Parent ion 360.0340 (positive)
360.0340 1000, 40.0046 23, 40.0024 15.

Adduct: [M+H]+
Formula: C16H14BrN3O2
Class: Organoheterocyclic compounds > Diazanaphthalenes > Benzodiazines
Smiles: COc1cc2ncnc(Nc3cccc(Br)c3)c2cc1OC
Instrument: Orbitrap ID-X
Collision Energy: 20% (normalized)
